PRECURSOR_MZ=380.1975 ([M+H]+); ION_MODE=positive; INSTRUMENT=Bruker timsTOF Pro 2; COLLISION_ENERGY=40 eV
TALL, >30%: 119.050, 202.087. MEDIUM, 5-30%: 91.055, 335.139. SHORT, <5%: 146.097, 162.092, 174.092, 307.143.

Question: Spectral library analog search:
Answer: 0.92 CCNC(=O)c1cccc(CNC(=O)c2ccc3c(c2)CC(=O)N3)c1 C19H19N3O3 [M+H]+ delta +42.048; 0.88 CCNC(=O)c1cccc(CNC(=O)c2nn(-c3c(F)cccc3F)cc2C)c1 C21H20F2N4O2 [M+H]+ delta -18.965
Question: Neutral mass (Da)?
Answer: 379.1896
Question: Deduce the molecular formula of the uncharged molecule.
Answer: C22H25N3O3
Question: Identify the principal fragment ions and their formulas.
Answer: 335.139 C20H19N2O3+, 202.087 C12H12NO2+, 162.092 C10H12NO+, 119.050 C8H7O+, 91.055 C7H7+
Question: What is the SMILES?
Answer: CCNC(=O)c1cccc(CNC(=O)c2ccc3c(c2)C(C)(C)C(=O)N3C)c1
